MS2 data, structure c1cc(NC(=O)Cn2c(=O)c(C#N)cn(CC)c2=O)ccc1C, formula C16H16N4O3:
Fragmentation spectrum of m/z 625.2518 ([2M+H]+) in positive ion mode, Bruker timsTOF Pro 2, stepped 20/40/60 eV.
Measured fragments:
166.0631:6 178.0616:76 206.0569:100 313.1301:70
CCS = 239.4
